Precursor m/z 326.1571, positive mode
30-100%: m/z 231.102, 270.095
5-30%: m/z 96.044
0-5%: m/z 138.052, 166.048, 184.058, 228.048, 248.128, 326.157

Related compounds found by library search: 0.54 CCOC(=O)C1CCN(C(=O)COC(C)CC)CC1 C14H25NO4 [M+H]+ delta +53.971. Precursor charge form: [M+Na]+. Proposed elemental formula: C14H25NO6. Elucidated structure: COC(=O)CCC(NC(=O)OC(C)C)C(=O)OC(C)(C)C. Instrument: Orbitrap ID-X. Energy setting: 20% (normalized).
